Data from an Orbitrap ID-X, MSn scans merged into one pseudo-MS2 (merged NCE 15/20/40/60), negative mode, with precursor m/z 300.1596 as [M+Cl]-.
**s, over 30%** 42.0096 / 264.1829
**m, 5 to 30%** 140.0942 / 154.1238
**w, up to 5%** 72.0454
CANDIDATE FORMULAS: C13H23N5O (-0.2 ppm), C10H24FN5O2 (-4.5 ppm), C12H27NO5 (+4.8 ppm)
FORMULA: C13H23N5O
PRECURSOR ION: C13H23ClN5O-
SMILES: CC(CN(C)C(=O)C1CCCC1(C)C)c1nn[nH]n1
